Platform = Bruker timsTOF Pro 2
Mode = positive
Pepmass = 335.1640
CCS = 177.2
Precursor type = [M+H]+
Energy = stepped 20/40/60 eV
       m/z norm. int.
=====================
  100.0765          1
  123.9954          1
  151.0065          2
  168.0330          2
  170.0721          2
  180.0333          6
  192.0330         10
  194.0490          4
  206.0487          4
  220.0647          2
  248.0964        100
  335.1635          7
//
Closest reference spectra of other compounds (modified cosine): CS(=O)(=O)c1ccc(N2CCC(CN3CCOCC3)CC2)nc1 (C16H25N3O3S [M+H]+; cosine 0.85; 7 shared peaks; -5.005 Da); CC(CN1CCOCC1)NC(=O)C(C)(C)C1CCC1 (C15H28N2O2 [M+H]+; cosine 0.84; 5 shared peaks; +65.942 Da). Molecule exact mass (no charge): 334.1560. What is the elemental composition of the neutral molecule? C17H23ClN4O. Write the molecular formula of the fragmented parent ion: C17H24ClN4O+. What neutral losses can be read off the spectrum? C4H9NO (morpholine) to 248.0964. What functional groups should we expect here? tertiary amine, nitrile, pyridine, piperidine, morpholine, aryl chloride. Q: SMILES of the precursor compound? Cc1nc(N2CCCCC2CN2CCOCC2)c(Cl)cc1C#N.
